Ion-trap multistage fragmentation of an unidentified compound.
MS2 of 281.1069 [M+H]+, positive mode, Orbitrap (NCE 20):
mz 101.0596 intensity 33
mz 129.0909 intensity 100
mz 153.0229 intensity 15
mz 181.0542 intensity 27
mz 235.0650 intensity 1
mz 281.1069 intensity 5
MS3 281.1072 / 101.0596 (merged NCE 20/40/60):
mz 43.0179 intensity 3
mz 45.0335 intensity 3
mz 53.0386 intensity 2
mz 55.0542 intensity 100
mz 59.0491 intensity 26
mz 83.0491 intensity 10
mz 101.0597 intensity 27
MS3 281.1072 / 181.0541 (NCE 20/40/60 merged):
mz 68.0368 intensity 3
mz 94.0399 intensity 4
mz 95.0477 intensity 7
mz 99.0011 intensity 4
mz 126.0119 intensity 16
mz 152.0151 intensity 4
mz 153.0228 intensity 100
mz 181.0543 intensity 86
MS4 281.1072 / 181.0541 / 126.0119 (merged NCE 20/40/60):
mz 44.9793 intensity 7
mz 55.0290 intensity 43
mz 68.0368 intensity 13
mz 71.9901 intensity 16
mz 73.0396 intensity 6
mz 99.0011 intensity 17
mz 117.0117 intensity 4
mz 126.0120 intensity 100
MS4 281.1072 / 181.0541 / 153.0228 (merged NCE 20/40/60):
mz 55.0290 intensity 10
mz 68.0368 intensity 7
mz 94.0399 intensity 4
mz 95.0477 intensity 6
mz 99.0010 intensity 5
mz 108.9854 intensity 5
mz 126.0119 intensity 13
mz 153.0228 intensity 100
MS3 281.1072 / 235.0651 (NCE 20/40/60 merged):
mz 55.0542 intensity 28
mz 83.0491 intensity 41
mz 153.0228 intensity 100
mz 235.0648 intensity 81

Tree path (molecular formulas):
C12H17N4O2S+, minus C7H8N4S gives C5H9O2+
C12H17N4O2S+, minus C5H8O2 gives C7H9N4S+, minus C3H5N gives C4H4N3S+
C12H17N4O2S+, minus C5H8O2 gives C7H9N4S+, minus C2H4 gives C5H5N4S+
C12H17N4O2S+, minus C2H6O gives C10H11N4OS+
Question: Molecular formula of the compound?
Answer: C12H16N4O2S
Question: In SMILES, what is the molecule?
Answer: CCOC(=O)CCC(C)Sc1nc2ncncc2[nH]1
